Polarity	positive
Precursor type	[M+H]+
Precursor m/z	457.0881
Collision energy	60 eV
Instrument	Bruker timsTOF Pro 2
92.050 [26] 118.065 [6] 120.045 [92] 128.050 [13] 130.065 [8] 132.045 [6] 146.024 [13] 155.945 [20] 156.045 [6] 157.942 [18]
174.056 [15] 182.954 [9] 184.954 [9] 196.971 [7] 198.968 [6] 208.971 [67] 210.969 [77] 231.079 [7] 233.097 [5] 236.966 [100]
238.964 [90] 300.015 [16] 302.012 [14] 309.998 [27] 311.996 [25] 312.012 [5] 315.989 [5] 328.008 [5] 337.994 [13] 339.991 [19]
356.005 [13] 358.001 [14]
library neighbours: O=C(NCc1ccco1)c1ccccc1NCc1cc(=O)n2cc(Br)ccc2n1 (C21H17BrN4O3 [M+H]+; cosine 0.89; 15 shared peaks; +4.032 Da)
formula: C21H21BrN4O3
precursor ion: C21H22BrN4O3+
fragments: 309.998 C15H9BrN3+; 236.966 C9H6BrN2O+; 208.971 C8H6BrN2+; 120.045 C7H6NO+; 92.050 C6H6N+
smiles: O=C(NCC1CCCO1)c1ccccc1NCc1cc(=O)n2cc(Br)ccc2n1
name: 2-[({7-bromo-4-oxo-4H-pyrido[1,2-a]pyrimidin-2-yl}methyl)amino]-N-[(oxolan-2-yl)methyl]benzamide
